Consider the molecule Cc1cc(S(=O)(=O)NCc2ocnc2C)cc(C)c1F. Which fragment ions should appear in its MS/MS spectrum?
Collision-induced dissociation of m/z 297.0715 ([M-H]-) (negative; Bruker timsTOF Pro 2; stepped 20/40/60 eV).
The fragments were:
297.0717; 1.000 "C13H14FN2O3S-" | 202.0347; 0.519 "C8H9FNO2S-" | 187.0238; 0.224 "C8H8FO2S-" | 123.0611; 0.101 "C8H8F-" | 138.0716; 0.071 | 82.0303; 0.058 "C4H4NO-"
CCS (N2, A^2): 166.8
